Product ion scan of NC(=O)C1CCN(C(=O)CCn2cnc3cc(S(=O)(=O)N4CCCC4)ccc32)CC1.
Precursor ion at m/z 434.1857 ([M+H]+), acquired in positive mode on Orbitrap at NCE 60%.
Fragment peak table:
<peaks>
183.1127  1.000 "C9H15N2O2+"
166.0861  0.185 "C9H12NO2+"
165.1021  0.048 "C9H13N2O+"
156.0653  0.053
155.1176  0.037 "C8H15N2O+"
155.0812  0.047 "C7H11N2O2+"
138.0910  0.191 "C8H12NO+"
138.0547  0.035 "C7H8NO2+"
137.0707  0.021 "C7H9N2O+"
127.0863  0.254 "C6H11N2O+"
112.0753  0.879 "C6H10NO+"
110.0597  0.270 "C6H8NO+"
84.0804  0.238 "C5H10N+"
82.0648  0.076 "C5H8N+"
73.0393  0.023
70.0648  0.033 "C4H8N+"
69.0696  0.084 "C5H9+"
67.0539  0.133 "C5H7+"
</peaks>
